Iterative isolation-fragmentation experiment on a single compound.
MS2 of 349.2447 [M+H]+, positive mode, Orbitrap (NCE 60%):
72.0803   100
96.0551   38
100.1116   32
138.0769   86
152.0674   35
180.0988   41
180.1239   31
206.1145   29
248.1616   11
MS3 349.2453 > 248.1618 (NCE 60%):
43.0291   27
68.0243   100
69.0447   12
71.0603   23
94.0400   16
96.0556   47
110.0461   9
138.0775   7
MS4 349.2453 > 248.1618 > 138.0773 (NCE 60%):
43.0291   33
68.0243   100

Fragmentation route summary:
C16H29N8O+ -(C5H11NO)-> C11H18N7+ -(C6H10N2)-> C5H8N5+
- Give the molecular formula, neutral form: C16H28N8O
- Give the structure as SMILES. C(C)(C(=O)N(CC)CC)N(C#N)c1nc(NCC)nc(NC(C)C)n1
- Putative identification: 2-{cyano[4-(ethylamino)-6-(isopropylamino)-1,3,5-triazin-2-yl]amino}-N,N-diethylpropanamide
